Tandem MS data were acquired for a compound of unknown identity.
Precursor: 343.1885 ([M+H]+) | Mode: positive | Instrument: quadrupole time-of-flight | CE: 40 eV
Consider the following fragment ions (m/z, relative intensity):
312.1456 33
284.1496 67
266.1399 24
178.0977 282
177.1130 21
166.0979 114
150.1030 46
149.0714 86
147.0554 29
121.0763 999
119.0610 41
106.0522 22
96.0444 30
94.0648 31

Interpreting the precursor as [M+H]+ gives M = 343.1885 - 1.0073, i.e. 342.1812 Da.
Accurate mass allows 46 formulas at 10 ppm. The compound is C17H22N6O2 (+2.3 ppm, 10 rings plus double bonds).
Candidate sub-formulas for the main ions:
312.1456 C16H18N5O2+, loss of methylamine (CH5N)
284.1496 C15H18N5O+, loss of C2H5NO
178.0977 C9H12N3O+, loss of C8H11N3O
166.0979 C8H12N3O+, loss of C9H11N3O
150.1030 C8H12N3+, loss of C9H11N3O2
149.0714 C8H9N2O+, loss of C9H14N4O
121.0763 C7H9N2+, loss of C10H14N4O2
119.0610 C7H7N2+, loss of C10H16N4O2
96.0444 C5H6NO+, loss of C12H17N5O
Here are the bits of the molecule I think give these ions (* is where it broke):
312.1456 *C(=O)CC(NC(=O)c1cc(N(C)C)ccn1)C(*)c1ccnn1C
284.1496 *CC(NC(=O)c1cc(N(C)C)ccn1)C(*)c1ccnn1C
178.0977 *C1CC(=O)N(C)C1c1ccnn1C
166.0979 *NC(=O)c1cc(N(C)C)ccn1
Answer: 4-(dimethylamino)-N-[(2R,3R)-1-methyl-2-(1-methyl-1H-pyrazol-5-yl)-5-oxopyrrolidin-3-yl]pyridine-2-carboxamide; C17H22N6O2; CN(C)c1ccnc(C(=O)NC2CC(=O)N(C)C2c2ccnn2C)c1
